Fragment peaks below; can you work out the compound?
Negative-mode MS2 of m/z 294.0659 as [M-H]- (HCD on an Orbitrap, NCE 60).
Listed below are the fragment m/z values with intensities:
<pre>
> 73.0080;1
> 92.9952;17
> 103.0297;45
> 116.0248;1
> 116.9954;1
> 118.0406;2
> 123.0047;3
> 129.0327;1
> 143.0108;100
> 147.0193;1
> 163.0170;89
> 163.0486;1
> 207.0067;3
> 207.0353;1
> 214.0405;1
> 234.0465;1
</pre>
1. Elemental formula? C14H9F4N3
2. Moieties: nitrile; benzene ring; pyridine; trifluoromethyl; aryl fluoride
3. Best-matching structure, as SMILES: N#Cc1ccc(NCc2cc(F)cc(C(F)(F)F)c2)cn1
